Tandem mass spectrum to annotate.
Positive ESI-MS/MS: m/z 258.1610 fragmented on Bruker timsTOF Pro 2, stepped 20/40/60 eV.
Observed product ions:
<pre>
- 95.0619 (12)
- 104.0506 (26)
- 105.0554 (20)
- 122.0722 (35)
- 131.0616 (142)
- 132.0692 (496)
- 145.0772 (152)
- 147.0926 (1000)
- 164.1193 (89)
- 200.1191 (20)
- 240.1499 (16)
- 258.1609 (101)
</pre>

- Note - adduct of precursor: [M+H]+
- Based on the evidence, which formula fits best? C15H19N3O
- Compound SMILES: Cc1ccnc(C(NC(=O)C2CC=CC2)C2CC2)n1
